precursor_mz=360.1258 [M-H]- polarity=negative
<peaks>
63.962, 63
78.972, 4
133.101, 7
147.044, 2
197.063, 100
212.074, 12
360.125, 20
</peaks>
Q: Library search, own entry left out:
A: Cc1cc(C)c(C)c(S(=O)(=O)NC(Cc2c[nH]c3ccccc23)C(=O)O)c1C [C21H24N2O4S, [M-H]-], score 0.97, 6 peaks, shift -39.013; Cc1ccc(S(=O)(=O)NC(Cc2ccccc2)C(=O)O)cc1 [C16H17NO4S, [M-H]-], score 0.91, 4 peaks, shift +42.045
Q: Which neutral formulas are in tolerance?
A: C14H30Cl2NO3P (-2.7 ppm), C15H19N7O2S (+2.7 ppm), C19H23NO4S (-4.7 ppm); 40 CHNOPSFCl formulas within 5 ppm
Q: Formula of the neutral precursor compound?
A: C19H23NO4S
Q: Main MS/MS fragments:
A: 212.074 C10H14NO2S-, 197.063 C10H13O2S-, 133.101 C10H13-, 78.972 HNO2S-, 63.962 O2S-
Q: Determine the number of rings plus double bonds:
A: 9
Q: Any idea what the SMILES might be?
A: Cc1cc(C)c(C)c(S(=O)(=O)NC(Cc2ccccc2)C(=O)O)c1C
Q: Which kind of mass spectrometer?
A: Orbitrap ID-X
Q: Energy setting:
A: merged NCE 20/30/60
